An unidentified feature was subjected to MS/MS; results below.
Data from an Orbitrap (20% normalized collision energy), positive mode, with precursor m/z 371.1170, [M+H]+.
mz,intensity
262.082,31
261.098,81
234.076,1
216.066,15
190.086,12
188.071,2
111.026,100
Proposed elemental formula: C18H18N4O3S
Suggested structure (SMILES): Cc1c(C(=O)NC(C)c2ccsc2)nnn1-c1ccc2c(c1)OCCO2
